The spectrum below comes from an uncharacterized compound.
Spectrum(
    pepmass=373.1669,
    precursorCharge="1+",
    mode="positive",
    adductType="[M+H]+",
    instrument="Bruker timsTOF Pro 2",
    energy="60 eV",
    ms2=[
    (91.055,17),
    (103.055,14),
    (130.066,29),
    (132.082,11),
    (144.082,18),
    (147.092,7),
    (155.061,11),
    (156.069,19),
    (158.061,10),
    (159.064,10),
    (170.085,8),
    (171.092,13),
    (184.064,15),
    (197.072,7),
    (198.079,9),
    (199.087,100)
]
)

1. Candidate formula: C22H20N4O2
2. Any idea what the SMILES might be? Cc1ccccc1-n1ncc(C(=O)NCc2ncc(-c3ccccc3)o2)c1C
3. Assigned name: 5-methyl-1-(2-methylphenyl)-N-[(5-phenyl-1,3-oxazol-2-yl)methyl]-1H-pyrazole-4-carboxamide
